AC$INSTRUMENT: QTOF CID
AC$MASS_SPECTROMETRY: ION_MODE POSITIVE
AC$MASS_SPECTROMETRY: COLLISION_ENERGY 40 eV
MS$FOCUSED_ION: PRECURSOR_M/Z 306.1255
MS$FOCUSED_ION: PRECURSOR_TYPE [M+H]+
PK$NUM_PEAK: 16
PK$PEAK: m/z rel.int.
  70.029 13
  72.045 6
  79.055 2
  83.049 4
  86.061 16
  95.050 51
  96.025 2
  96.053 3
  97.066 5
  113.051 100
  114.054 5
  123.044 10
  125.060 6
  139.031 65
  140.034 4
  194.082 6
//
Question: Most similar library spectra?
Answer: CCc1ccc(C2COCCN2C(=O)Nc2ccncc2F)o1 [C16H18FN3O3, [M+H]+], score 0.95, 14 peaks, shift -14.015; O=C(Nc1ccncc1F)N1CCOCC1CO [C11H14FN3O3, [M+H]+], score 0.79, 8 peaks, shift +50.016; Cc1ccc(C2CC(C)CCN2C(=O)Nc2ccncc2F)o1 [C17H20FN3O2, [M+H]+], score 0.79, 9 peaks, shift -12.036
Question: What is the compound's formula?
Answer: C15H16FN3O3
Question: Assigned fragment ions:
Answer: 139.031 C6H4FN2O+; 125.060 C7H9O2+; 123.044 C7H7O2+; 113.051 C5H6FN2+; 95.050 C6H7O+; 86.061 C4H8NO+; 72.045 C3H6NO+; 70.029 C3H4NO+
Question: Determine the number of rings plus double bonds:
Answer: 9
Question: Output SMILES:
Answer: Cc1ccc(C2COCCN2C(=O)Nc2ccncc2F)o1
Question: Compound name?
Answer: N-(3-fluoropyridin-4-yl)-3-(5-methylfuran-2-yl)morpholine-4-carboxamide
